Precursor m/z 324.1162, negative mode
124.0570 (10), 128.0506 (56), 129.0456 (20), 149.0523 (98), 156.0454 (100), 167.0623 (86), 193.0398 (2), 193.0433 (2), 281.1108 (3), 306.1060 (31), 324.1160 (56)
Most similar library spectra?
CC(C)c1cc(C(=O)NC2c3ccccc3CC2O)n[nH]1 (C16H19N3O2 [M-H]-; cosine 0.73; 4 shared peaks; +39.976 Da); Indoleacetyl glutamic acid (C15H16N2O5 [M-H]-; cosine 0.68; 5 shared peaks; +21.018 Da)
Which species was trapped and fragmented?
[M-H]-
What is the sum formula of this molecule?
C18H16FN3O2
PRECURSOR_FORMULA:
C18H15FN3O2-
Which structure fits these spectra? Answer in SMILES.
Cc1c(F)cc(C(N)=O)cc1NC(=O)Cc1c[nH]c2ccccc12
Instrument:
Bruker timsTOF Pro 2
Collision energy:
20/40/60 eV combined
CCS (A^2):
180.5
